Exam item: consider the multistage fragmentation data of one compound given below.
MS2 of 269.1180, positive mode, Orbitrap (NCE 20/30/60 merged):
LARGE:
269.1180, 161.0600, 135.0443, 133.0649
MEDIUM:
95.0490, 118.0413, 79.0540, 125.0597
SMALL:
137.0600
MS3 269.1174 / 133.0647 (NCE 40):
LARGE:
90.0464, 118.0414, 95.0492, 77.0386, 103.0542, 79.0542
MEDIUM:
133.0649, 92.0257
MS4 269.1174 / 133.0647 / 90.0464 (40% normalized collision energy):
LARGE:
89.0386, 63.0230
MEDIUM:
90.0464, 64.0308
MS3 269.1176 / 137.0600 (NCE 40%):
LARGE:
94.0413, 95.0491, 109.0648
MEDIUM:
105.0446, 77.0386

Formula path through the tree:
C17H17O3+, minus C8H8O2 gives C9H9O+, minus C2H3O gives C7H6+
C17H17O3+, minus C9H8O gives C8H9O2+
Q: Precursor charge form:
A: [M+H]+
Q: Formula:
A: C17H16O3
Q: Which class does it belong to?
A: Linear 1,3-diarylpropanoids / Chalcones and dihydrochalcones
Q: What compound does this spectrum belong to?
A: 4,4'-Dimethoxychalcone
Q: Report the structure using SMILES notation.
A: COc1ccc(C=CC(=O)c2ccc(OC)cc2)cc1
